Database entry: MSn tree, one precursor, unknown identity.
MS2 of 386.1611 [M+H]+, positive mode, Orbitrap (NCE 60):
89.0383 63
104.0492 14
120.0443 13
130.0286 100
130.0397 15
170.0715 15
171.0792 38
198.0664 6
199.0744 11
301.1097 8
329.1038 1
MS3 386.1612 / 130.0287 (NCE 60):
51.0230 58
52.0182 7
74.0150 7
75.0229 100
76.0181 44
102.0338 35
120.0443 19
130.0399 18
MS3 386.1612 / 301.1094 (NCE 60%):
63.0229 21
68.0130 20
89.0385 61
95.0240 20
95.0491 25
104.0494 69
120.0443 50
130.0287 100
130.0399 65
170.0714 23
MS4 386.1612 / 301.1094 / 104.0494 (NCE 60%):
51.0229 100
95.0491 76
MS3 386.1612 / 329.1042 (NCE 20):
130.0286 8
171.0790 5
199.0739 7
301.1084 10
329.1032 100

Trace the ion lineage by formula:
C22H20N5O2+, minus C14H16N4O gives C8H4NO+
C22H20N5O2+, minus C4H7NO gives C18H13N4O+, minus C11H7N3O gives C7H6N+
C22H20N5O2+, minus C3H7N gives C19H13N4O2+
formula	C22H19N5O2
name	Acumapimod
smiles	O=C(NC1CC1)c1ccc(C)c(-n2ncc(C(=O)c3cccc(C#N)c3)c2N)c1
